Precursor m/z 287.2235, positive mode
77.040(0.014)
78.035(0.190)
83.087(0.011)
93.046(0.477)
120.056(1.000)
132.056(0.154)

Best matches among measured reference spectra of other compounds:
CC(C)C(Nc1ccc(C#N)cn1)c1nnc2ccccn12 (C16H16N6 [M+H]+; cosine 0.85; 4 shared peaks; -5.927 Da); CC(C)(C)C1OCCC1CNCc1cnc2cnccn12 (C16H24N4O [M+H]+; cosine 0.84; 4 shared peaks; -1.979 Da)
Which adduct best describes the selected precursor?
[M+H]+
Which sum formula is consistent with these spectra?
C17H26N4
Formula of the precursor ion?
C17H27N4+
Which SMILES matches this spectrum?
c1cccn2c(CNC3CCC(C(C)(C)C)CC3)nnc12
Which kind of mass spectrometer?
Bruker timsTOF Pro 2
CE:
60 eV
CCS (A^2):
175.8
